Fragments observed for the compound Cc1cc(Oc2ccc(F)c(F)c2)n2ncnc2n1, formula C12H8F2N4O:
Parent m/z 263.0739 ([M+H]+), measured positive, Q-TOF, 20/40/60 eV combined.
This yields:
263.074 = 1.00 (C12H9F2N4O+)
221.064 = 0.18 (C10H7F2N4+)
153.030 = 0.03
151.062 = 0.05 (C6H7N4O+)
141.027 = 0.03
140.031 = 0.09
134.059 = 0.02
122.059 = 0.05
113.020 = 0.10 (C6H3F2+)
109.052 = 0.15
107.048 = 0.03
101.020 = 0.02 (C5H3F2+)
Collision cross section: 156.4
